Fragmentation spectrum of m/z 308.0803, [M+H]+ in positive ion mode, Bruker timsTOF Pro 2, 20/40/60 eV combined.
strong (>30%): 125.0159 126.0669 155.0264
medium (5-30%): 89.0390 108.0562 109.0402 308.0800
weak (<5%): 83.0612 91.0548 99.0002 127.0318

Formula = C14H14ClN3O3
Smiles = COc1cccc(Cl)c1CC(=O)Nc1cc(C)[nH]c(=O)n1
Name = 2-(2-chloro-6-methoxyphenyl)-N-(6-methyl-2-oxo-1,2-dihydropyrimidin-4-yl)acetamide
